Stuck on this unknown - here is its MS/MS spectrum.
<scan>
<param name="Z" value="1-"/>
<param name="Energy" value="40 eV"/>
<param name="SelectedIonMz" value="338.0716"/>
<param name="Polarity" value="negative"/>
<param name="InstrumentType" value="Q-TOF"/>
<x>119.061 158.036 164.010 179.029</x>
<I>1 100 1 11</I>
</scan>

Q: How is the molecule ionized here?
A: [M-H]-
Q: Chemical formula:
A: C16H13N5O2S
Q: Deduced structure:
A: Cc1c(C(=O)Nc2nc3ccccc3[nH]2)sc2ncn(C)c(=O)c12
